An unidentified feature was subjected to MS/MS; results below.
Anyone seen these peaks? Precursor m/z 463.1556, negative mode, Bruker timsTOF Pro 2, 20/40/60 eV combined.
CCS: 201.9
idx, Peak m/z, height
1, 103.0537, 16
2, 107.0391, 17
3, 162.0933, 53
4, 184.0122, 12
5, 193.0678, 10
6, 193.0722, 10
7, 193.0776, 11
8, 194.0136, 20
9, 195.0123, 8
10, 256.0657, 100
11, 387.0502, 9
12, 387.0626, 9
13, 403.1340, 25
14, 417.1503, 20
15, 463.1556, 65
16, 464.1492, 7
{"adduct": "[M+HCOO]-", "formula": "C21H26N2O5S", "smiles": "O=C(C)NCCc1ccc(OC)c(S(=O)(=O)N2CC(C)(C)Oc3ccccc32)c1"}
